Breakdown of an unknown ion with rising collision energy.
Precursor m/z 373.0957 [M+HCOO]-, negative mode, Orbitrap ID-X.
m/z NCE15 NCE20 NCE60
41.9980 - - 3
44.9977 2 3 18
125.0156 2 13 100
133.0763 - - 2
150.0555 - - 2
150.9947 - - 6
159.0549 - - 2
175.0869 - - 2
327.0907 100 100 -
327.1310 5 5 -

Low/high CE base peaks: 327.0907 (C18H16ClN2O2-) / 125.0156 (C7H6Cl-).
Fragments: 327.0907 C18H16ClN2O2-; 125.0156 C7H6Cl-
Formula: C18H17ClN2O2
Smiles: CC(=O)N1CCc2ccc(NC(=O)Cc3ccc(Cl)cc3)cc21
